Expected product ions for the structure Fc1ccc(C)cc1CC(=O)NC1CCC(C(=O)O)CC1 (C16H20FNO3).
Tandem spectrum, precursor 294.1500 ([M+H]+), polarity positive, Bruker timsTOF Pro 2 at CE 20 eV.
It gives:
# S (> 30 %)
168.083, 294.151
# M (5–30 %)
81.071, 109.065, 123.061, 248.146
# W (≤ 5 %)
126.092, 127.076
